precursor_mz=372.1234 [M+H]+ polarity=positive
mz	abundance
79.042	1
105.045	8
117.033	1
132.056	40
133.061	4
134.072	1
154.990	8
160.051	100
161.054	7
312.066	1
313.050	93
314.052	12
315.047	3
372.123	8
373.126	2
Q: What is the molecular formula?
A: C18H18ClN5O2
Q: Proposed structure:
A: CCCNC(=O)c1ccc(NC(=O)c2cnc3cnn(C)c3c2)cc1Cl
Q: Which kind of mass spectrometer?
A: Bruker timsTOF Pro 2
Q: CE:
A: stepped 20/40/60 eV
Q: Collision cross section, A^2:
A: 190.0
